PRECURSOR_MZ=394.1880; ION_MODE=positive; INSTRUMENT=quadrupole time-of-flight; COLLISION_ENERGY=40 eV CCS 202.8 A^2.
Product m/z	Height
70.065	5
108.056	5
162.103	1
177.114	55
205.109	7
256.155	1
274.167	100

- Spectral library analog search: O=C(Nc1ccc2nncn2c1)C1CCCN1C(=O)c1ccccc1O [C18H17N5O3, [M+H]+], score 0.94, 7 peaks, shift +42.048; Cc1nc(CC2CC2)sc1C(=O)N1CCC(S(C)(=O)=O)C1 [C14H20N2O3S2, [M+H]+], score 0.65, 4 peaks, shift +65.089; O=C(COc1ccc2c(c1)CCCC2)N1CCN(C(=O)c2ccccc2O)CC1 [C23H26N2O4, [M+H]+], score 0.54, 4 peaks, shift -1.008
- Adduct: [M+H]+
- Which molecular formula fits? C21H23N5O3
- Top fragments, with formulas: 274.167 C14H20N5O+, 205.109 C10H13N4O+, 177.114 C9H13N4+, 70.065 C4H8N+
- Anyone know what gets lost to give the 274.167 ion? C7H4O2
- Class-specific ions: 70.065 = pyrrolinium (proline/pyrrolidine immonium)
- Name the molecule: 1-(2-hydroxybenzoyl)-N-[3-(propan-2-yl)-[1,2,4]triazolo[4,3-a]pyridin-6-yl]pyrrolidine-2-carboxamide
- Report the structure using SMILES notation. C(C)(C)c1nnc2ccc(NC(=O)C3CCCN3C(=O)c3ccccc3O)cn12
